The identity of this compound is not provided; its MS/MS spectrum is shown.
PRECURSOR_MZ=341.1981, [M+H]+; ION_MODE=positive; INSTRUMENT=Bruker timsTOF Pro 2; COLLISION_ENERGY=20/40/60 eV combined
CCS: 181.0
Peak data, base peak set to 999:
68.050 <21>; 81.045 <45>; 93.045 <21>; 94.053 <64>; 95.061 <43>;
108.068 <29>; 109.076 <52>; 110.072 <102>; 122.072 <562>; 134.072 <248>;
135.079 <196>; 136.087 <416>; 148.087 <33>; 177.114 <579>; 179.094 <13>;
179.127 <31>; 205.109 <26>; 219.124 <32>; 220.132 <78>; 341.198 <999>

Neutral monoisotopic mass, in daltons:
340.1899
What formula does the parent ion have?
C19H25N4O2+
Major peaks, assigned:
177.114 C9H13N4+, 136.087 C7H10N3+, 135.079 C9H11O+, 134.072 C7H8N3+, 122.072 C6H8N3+
Identify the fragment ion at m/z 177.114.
C9H13N4+
Anyone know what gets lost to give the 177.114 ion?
C10H12O2
Which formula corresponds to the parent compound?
C19H24N4O2
Calc. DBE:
10
Can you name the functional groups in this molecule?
amide; aniline nitrogen; benzene ring; piperazine; pyrimidine
Propose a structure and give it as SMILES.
Cc1nccc(N2CCN(C(=O)COc3c(C)cccc3C)CC2)n1
Substance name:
2-(2,6-dimethylphenoxy)-1-[4-(2-methylpyrimidin-4-yl)piperazin-1-yl]ethan-1-one
